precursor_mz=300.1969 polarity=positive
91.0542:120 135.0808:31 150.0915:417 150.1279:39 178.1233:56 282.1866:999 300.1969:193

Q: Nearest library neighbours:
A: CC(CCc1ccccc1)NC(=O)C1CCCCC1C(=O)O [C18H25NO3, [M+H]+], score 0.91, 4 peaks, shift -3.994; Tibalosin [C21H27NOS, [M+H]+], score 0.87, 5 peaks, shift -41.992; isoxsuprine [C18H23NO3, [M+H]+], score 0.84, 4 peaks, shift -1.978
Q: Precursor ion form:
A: [M+H]+
Q: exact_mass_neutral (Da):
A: 299.1885
Q: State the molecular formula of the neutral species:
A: C19H25NO2
Q: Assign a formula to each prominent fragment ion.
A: 282.1866 C19H24NO+; 178.1233 C11H16NO+; 150.1279 C10H16N+; 150.0915 C9H12NO+; 91.0542 C7H7+
Q: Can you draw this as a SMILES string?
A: CC(CCc1ccccc1)NC(C)C(O)c1ccc(O)cc1
Q: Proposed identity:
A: Lopac-N-153
Q: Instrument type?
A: Orbitrap ID-X
Q: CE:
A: NCE 20
